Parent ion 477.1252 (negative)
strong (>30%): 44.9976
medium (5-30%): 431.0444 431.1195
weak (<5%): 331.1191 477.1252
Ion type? [M+HCOO]-. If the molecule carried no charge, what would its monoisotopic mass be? 432.1274. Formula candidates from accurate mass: C18H15F3N8O2 (0.0 ppm), C14H20F4N4O7 (+0.4 ppm), C22H25ClN2O3S (-1.0 ppm), C12H25F4N2O8P (-3.4 ppm), C12H26Cl2F4N6S (+4.0 ppm); 126 CHNOPSFCl formulas within 5 ppm. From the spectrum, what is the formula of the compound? C22H25ClN2O3S. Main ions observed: 431.1195 C22H24ClN2O3S-. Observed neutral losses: CH2O2 (formic acid from the adduct) to 431.1195. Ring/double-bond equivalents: 11. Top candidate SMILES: CS(=O)(=O)N(Cc1ccccc1Cl)c1ccc(C(=O)NC2CC3CCC2C3)cc1. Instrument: Orbitrap ID-X. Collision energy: NCE 15%.
